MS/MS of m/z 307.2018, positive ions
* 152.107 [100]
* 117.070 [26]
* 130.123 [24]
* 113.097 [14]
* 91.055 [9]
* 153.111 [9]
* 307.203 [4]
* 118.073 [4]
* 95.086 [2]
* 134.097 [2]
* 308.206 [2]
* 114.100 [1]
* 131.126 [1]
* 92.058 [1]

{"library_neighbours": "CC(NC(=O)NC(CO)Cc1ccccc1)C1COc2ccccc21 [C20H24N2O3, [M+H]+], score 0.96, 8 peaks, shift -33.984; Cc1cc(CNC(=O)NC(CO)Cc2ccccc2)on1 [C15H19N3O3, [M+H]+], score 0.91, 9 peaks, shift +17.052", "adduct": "[M+H]+", "formula": "C17H26N2O3", "precursor_ion": "C17H27N2O3+", "fragments": "152.107 C9H14NO+; 130.123 C7H16NO+; 117.070 C9H9+; 113.097 C7H13O+; 91.055 C7H7+", "smiles": "CC(NC(=O)NC(CO)Cc1ccccc1)C1CCOCC1", "instrument": "Bruker timsTOF Pro 2", "collision_energy": "20 eV", "ccs": "172.1"}
